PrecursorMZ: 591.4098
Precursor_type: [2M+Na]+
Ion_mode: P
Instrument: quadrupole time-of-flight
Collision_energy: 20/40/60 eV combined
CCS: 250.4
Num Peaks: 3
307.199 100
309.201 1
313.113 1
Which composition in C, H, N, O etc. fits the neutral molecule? C15H28N2O3
Which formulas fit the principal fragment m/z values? 307.199 C15H28N2NaO3+
